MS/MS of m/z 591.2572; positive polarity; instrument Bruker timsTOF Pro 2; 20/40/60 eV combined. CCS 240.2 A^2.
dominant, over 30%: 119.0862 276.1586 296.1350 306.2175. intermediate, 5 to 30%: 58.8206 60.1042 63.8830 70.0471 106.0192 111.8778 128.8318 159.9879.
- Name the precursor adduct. [2M+H]+
- Molecular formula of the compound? C15H21NO3S
- Annotate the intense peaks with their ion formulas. 119.0862 C9H11+
- Write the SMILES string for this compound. C(C(=O)NC1CCCS(=O)(=O)C1)c1cc(C)ccc1C
- So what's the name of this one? 2-(2,5-dimethylphenyl)-N-(1,1-dioxo-1lambda6-thian-3-yl)acetamide
